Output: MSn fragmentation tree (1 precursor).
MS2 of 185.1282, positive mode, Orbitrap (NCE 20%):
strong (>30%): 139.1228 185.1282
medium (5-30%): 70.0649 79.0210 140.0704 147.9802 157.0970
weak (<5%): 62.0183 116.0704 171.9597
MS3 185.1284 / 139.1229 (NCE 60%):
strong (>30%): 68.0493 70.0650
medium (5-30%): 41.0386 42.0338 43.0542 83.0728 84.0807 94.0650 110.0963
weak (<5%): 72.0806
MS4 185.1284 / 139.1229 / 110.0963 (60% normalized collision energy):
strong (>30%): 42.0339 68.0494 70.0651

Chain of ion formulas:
C9H17N2O2+, minus CH2O2 gives C8H15N2+, minus CH3N gives C7H12N+
Adduct: [M+H]+
Neutral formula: C9H16N2O2
Q: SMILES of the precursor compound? O=C(O)C1CCCN1C1CCNC1
